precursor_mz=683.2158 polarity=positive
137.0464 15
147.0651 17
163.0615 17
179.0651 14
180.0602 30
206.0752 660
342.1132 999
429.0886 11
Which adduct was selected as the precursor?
[2M+H]+
Formula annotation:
C15H15N7OS
Peak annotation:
342.1132 C15H16N7OS+; 206.0752 C10H12N3S+; 180.0602 C8H10N3S+
List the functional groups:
thiophene, pyrimidine
What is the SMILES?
Cc1nc(NC(C)c2nnc3c(=O)[nH]ccn23)c2c(C)csc2n1
Instrument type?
Bruker timsTOF Pro 2
Collision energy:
stepped 20/40/60 eV
CCS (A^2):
222.1
